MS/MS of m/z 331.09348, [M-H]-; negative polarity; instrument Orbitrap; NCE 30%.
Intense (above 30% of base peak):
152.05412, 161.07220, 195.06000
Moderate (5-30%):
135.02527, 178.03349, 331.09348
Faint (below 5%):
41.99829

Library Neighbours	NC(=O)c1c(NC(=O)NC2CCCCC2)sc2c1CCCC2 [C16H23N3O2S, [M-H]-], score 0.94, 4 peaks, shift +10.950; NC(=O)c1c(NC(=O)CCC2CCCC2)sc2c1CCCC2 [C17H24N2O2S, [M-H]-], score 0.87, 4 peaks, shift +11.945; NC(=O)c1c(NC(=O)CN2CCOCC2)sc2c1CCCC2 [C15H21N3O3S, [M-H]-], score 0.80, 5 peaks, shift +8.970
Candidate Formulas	C14H18F2N2O3S (+0.4 ppm), C11H23Cl2FN4S (+0.9 ppm), C10H22Cl2N4O4 (-3.2 ppm), C11H25ClN2O3S2 (+3.7 ppm), C17H17FN2O2S (+3.9 ppm); 37 CHNOPSFCl formulas within 5 ppm
Formula	C17H17FN2O2S
Fragments	195.06000 C9H11N2OS-; 178.03349 C9H8NOS-; 152.05412 C8H10NS-; 135.02527 C8H4FO-
Diagnostic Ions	41.99829 = cyanate
Smiles	NC(=O)c1c(NC(=O)Cc2ccc(F)cc2)sc2c1CCCC2
